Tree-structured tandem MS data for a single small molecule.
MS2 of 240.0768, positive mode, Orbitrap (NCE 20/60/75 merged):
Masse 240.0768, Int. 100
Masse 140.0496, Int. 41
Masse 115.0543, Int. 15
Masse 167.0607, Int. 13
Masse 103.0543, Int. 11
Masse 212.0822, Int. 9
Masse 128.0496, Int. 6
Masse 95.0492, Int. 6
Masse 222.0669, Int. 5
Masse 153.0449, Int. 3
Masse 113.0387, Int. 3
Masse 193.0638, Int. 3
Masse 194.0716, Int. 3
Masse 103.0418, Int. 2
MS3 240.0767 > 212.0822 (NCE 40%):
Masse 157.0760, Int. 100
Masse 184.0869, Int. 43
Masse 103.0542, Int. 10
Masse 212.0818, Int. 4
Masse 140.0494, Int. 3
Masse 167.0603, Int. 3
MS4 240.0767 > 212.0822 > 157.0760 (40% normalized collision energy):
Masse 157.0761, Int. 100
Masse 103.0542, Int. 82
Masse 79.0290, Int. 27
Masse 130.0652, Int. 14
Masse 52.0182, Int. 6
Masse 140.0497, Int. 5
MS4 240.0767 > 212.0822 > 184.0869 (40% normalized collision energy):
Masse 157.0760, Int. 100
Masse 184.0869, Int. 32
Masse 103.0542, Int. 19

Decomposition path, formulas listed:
C13H10N3O2+ -(CO)-> C12H10N3O+ -(C2HNO)-> C10H9N2+
C13H10N3O2+ -(CO)-> C12H10N3O+ -(CO)-> C11H10N3+
Adduct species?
[M+H]+
Identify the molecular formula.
C13H9N3O2
Please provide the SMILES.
O=C(O)c1cnn2c(-c3ccccc3)ccnc12
